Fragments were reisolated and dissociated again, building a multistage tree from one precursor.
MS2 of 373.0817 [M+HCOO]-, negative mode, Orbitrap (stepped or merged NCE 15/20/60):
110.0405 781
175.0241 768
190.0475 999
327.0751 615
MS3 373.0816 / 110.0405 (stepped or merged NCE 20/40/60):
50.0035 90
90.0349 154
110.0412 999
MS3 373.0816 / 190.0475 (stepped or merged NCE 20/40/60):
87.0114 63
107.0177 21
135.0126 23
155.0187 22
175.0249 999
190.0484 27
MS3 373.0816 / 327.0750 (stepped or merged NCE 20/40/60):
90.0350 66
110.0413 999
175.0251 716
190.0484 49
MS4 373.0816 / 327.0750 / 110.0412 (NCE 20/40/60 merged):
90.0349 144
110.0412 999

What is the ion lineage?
C16H13F4N2O4-, minus C10H8F3NO4 gives C6H5FN-
C16H13F4N2O4-, minus CH2O2 gives C15H11F4N2O2-, minus C9H6F3NO2 gives C6H5FN-
{"formula": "C15H12F4N2O2", "smiles": "COc1ccc(C(F)(F)F)cc1NC(=O)Nc1ccccc1F"}
